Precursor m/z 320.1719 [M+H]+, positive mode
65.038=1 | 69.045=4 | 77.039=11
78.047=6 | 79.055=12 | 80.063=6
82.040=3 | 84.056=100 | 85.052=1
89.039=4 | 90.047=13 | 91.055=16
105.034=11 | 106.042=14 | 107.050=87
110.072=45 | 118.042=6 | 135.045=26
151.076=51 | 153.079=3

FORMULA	C15H21N5O3
FRAGMENTS	151.076 C9H11O2+; 135.045 C8H7O2+; 110.072 C5H8N3+; 107.050 C7H7O+; 106.042 C5H4N3+; 91.055 C7H7+; 90.047 C7H6+; 84.056 C3H6N3+
DIAGNOSTIC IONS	107.050 = hydroxybenzyl; 91.055 = benzyl/tropylium; 77.039 = phenyl
RDBE	8
SMILES	COc1ccc(CNC(=O)NC(C)c2nncn2C)cc1OC
INSTRUMENT	Bruker timsTOF Pro 2
COLLISION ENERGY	60 eV
CCS	169.2
